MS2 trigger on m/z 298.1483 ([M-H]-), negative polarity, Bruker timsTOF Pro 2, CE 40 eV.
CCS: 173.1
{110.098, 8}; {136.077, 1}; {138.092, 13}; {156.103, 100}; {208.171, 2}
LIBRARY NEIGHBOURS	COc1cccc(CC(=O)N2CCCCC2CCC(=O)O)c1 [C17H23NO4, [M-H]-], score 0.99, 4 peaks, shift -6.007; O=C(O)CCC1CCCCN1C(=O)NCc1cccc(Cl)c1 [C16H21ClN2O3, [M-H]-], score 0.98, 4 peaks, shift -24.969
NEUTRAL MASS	299.1555
FORMULA	C15H25NO3S
FRAGMENTS	156.103 C8H14NO2-, 138.092 C8H12NO-, 110.098 C7H12N-
NAME	3-{1-[2-(thian-4-yl)acetyl]piperidin-2-yl}propanoic acid
SMILES	O=C(O)CCC1CCCCN1C(=O)CC1CCSCC1
